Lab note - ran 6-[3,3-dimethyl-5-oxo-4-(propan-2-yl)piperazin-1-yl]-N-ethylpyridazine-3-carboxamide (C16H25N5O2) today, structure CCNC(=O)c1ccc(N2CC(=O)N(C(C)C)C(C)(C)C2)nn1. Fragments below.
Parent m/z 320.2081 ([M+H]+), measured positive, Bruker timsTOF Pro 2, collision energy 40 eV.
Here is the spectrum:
120.056 (121, C6H6N3+), 146.035 (46, C7H4N3O+), 147.079 (39), 162.103 (85, C9H12N3+), 179.093 (36, C8H11N4O+), 191.093 (159, C9H11N4O+), 205.101 (110), 221.140 (149, C11H17N4O+), 233.140 (999, C12H17N4O+), 247.145 (203), 275.151 (159, C14H19N4O2+)
